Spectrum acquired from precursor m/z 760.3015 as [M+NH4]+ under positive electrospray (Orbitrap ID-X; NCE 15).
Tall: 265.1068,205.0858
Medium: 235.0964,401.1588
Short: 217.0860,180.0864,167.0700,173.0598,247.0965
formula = C34H46O18
groups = alcohol; methoxy; glycoside; benzene ring
smiles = COc1cc(C2OCC3C(c4cc(OC)c(OC5OC(CO)C(O)C(O)C5O)c(OC)c4)OCC23)cc(OC)c1OC1OC(CO)C(O)C(O)C1O
name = Liriodendrin
reported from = Eleutherococcus senticosus, Viscum album, among others
